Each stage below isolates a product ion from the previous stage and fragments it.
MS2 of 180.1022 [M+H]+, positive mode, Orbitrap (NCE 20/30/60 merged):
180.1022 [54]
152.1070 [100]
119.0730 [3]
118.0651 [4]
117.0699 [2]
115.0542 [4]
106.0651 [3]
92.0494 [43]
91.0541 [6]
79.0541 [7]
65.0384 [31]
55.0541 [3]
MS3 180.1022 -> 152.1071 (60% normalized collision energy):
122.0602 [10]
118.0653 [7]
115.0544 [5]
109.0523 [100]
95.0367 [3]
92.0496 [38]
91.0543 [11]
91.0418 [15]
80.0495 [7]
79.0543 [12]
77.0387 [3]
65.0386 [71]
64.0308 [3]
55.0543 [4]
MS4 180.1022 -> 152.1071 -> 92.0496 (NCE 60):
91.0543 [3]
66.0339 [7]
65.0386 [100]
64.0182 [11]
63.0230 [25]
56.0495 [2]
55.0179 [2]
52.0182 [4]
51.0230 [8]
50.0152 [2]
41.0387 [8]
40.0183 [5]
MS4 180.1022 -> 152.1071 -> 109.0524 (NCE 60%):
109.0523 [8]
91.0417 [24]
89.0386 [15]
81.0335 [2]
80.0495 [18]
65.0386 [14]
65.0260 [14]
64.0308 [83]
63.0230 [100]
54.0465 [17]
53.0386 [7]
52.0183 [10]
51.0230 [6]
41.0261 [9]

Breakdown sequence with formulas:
C10H14NO2+ -(CO)-> C9H14NO+ -(C3H8O)-> C6H6N+
C10H14NO2+ -(CO)-> C9H14NO+ -(C3H7)-> C6H7NO+
- What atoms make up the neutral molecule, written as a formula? C10H13NO2
- NPClassifier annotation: Alkaloids > Nicotinic acid alkaloids
- Deduced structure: CCCCc1ccc(C(=O)O)nc1
- Annotated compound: fusaric acid
- Known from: Fusarium oxysporum, Fusarium fujikuroi and others
